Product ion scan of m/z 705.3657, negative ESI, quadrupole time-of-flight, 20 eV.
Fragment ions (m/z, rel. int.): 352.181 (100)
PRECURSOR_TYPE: [2M-H]-
Predicted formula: C19H23N5O2
